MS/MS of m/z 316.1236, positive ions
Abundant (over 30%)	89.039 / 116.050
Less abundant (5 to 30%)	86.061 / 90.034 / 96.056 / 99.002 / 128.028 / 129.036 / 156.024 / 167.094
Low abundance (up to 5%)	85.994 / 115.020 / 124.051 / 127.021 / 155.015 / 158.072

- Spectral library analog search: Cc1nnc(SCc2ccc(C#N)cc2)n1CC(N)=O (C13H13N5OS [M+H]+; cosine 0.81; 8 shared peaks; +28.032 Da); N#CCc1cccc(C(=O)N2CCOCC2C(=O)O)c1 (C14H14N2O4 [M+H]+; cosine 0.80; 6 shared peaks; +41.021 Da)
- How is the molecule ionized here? [M+H]+
- Monoisotopic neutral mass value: 315.1154
- Molecular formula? C15H17N5OS
- Which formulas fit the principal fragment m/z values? 128.028 C4H6N3S+; 116.050 C8H6N+; 89.039 C7H5+
- Annotation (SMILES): Cc1nnc(SCc2ccccc2C#N)n1CC(=O)N(C)C
- Compound: 2-(3-{[(2-cyanophenyl)methyl]sulfanyl}-5-methyl-4H-1,2,4-triazol-4-yl)-N,N-dimethylacetamide
- MS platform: Bruker timsTOF Pro 2
- CE: 60 eV
- Collision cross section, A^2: 169.9
